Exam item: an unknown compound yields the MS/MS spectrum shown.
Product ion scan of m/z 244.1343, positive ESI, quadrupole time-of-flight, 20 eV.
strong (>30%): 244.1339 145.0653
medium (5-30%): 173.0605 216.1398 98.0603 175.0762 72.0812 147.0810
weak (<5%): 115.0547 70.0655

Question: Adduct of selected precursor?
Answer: [M+H-NH3]+
Question: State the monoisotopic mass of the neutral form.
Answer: 260.1525
Question: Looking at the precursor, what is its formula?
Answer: C15H18NO2+
Question: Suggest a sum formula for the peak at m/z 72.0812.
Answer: C4H10N+
Question: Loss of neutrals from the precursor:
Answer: CO (carbon monoxide) to 216.1398, C4H9N (pyrrolidine) to 173.0605
Question: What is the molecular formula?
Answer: C15H20N2O2
Question: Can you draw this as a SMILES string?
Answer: COc1cccc2c1CCC2(N)C(=O)N1CCCC1
